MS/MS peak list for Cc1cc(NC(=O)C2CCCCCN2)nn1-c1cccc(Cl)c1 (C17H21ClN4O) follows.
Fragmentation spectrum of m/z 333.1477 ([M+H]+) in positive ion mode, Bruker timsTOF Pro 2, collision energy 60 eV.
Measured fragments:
m/e	INTENSITY (%)	Ion
79.055	3	C6H7+
81.070	5	C6H9+
98.097	100	C6H12N+
111.000	4	C6H4Cl+
130.066	8
131.074	5
132.070	3
145.077	4
146.085	3
152.027	5
155.062	9
156.069	6	C10H8N2+
164.027	7
167.038	4
208.065	9	C10H11ClN3+
218.049	6	C11H9ClN3+
Ion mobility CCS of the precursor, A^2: 181.4
